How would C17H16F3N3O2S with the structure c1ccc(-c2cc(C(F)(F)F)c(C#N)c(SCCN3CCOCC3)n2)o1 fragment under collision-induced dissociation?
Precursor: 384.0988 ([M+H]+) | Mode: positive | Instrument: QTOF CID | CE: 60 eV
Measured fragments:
<pre>
  114.0919,1000 (C6H12NO+)
  142.0532,296
  223.0142,249
  271.0152,220 (C11H6F3N2OS+)
  70.0659,189 (C4H8N+)
  239.0433,172 (C11H6F3N2O+)
  257.0183,165 (C13H6FN2OS+)
  173.0296,134
  84.0815,133 (C5H10N+)
  174.0258,123
  211.0482,116 (C10H6F3N2+)
  229.0235,95
</pre>
CCS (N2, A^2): 182.0
